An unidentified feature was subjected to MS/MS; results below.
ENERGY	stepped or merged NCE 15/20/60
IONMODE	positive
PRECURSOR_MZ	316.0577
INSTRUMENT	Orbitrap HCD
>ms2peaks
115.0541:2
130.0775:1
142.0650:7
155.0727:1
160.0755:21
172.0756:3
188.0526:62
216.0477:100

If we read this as [M+H]+, the neutral should be 316.0577 - 1.0073 = 315.0504 Da.
Q: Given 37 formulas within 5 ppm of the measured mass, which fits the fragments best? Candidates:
C15H13N3OS2 +1.3 ppm, 100%
C12H14FN3O2S2 -2.3 ppm, 100%
C14H15ClFNO2S +2.6 ppm, 100%
C13H18NO2PS2 -3.9 ppm, 100%
C12H11F2N3O3S +4.8 ppm, 100%
Parsimony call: C15H13N3OS2 (+1.3 ppm, RDBE 11) beats C12H14FN3O2S2, which covers the fragments equally but needs more heteroatom kinds.
Reading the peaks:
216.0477 C12H10NOS+, loss of C3H4N2S
188.0526 C11H10NS+, loss of C4H4N2OS
142.0650 C10H8N+, loss of C5H6N2OS2
The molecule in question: 2-[(4-methyl-2-quinolinyl)sulfanyl]-N-(1,3-thiazol-2-yl)acetamide (C15H13N3OS2), SMILES Cc1cc(SCC(=O)Nc2nccs2)nc2ccccc12.
